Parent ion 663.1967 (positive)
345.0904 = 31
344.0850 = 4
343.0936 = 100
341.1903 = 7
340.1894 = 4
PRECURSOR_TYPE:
[2M+Na]+
Which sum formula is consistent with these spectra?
C15H17ClN4O2
Total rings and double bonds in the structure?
9
MS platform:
Bruker timsTOF Pro 2
Which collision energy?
40 eV
CCS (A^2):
253.4
